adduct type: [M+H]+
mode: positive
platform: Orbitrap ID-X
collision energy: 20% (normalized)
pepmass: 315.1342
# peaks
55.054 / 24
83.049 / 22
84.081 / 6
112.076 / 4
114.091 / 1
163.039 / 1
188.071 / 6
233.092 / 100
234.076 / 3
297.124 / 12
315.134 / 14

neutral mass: 314.1267
precursor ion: C17H19N2O4+
fragments: 297.124 C17H17N2O3+, 233.092 C12H13N2O3+, 188.071 C11H10NO2+, 83.049 C5H7O+, 55.054 C4H7+
neutral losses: H2O (water) to 297.124
formula: C17H18N2O4
rdbe: 10
groups: amide, benzene ring
smiles: c1(-c2ccc3c(c2)OCCO3)cc(CNC(=O)C2CCC2)no1
